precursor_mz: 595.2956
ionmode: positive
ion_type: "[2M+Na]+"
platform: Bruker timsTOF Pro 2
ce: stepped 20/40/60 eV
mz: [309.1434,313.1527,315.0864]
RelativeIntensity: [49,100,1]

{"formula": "C14H18N6O", "precursor_ion": "C28H36N12NaO2+", "fragments": "309.1434 C14H18N6NaO+"}
